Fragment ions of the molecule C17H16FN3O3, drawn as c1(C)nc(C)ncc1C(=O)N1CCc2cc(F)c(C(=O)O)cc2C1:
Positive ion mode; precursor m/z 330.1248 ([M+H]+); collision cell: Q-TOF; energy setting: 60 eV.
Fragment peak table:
# +++ [>30%]
94.029 / 135.056 [C7H7N2O+]
# ++ [5-30%]
80.050 / 96.045 / 101.038 [C8H5+] / 107.061 [C6H7N2+] / 115.055 / 133.045 [C9H6F+] / 137.072 / 148.056 [C9H7FN+] / 149.040 [C9H6FO+] / 149.064 [C9H8FN+] / 167.051 [C9H8FO2+] / 194.061 [C10H9FNO2+]
# + [<5%]
66.035 / 92.038 / 103.054 [C8H7+] / 109.046 [C7H6F+] / 121.046 [C8H6F+]
CCS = 171.5
